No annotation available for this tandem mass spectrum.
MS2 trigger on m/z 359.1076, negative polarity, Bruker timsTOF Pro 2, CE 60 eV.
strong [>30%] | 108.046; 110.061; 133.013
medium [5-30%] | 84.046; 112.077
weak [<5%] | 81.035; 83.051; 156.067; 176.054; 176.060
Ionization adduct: [M-H]-
Give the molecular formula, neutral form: C18H20N2O4S
SMILES: CC(NC(=O)C1CCCN(CC(=O)O)C1=O)c1cc2ccccc2s1
